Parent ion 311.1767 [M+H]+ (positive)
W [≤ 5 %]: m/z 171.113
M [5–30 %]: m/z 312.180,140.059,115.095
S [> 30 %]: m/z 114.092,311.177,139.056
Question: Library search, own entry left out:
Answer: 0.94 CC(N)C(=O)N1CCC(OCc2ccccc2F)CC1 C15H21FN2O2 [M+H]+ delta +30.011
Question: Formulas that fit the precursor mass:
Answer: C16H23FN2O3 (+0.5 ppm), C12H22N8S (+2.0 ppm), C11H24ClFN6O (+3.3 ppm); 25 CHNOPSFCl formulas within 10 ppm
Question: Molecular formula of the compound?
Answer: C16H23FN2O3
Question: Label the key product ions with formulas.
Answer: 171.113 C8H15N2O2+, 139.056 C8H8FO+, 114.092 C6H12NO+
Question: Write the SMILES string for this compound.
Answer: COc1ccc(CN(C)C(=O)CN2CCOCC2C)cc1F
Question: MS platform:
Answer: Bruker timsTOF Pro 2
Question: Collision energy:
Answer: 20 eV
Question: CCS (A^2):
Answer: 174.5
